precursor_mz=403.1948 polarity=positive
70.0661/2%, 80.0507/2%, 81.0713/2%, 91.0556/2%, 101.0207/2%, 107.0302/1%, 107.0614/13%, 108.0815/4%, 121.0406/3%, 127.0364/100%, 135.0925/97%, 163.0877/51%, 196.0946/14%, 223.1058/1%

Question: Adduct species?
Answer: [M+H]+
Question: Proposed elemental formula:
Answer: C21H24F2N4O2
Question: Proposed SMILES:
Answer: O=C(Cc1n[nH]c2c1CCCC2)NC1CCCN(Cc2ccc(F)cc2F)C1=O
Question: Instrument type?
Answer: Bruker timsTOF Pro 2
Question: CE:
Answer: 60 eV
Question: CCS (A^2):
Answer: 194.1
